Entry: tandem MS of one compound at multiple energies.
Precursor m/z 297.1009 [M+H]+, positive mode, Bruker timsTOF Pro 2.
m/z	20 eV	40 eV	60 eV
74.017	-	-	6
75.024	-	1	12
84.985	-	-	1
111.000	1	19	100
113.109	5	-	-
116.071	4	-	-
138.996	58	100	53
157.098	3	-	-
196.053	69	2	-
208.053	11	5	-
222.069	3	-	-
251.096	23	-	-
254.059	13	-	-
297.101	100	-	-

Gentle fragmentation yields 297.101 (C14H18ClN2O3+) as the main ion, while stronger fragmentation makes 111.000 (C6H4Cl+) the main ion.
FORMULA: C14H17ClN2O3
SMILES: O=C(O)CN1CCCN(C(=O)c2ccccc2Cl)CC1
